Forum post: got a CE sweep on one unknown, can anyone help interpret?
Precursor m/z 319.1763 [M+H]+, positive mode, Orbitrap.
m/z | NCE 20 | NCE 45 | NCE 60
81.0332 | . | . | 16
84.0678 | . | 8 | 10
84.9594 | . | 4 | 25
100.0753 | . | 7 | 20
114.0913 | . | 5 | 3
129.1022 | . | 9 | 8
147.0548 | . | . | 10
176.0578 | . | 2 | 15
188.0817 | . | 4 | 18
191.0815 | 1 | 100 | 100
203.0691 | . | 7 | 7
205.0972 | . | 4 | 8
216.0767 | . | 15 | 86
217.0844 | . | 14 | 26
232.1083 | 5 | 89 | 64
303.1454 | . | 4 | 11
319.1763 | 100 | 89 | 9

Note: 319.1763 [C16H23N4O3+] is the top peak at low CE, replaced by 191.0815 [C10H11N2O2+] once the energy is high.
1. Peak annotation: 303.1454 C15H19N4O3+, 232.1083 C12H14N3O2+, 217.0844 C11H11N3O2+, 216.0767 C11H10N3O2+, 191.0815 C10H11N2O2+, 188.0817 C10H10N3O+, 176.0578 C9H8N2O2+, 100.0753 C5H10NO+
2. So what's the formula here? C16H22N4O3
3. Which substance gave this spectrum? 2-[4-(6,7-dimethoxyquinazolin-4-yl)piperazin-1-yl]ethan-1-ol
4. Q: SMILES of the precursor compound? COc1cc2ncnc(N3CCN(CCO)CC3)c2cc1OC
